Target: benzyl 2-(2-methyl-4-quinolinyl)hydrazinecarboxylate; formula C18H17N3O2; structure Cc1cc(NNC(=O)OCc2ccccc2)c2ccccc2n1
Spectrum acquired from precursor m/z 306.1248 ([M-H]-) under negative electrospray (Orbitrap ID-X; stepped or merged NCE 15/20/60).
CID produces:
41.9983[25] "CNO-"
142.0663[16] "C10H8N-"
170.0610[3]
198.0669[100] "C11H8N3O-"
306.1239[4] "C18H16N3O2-"
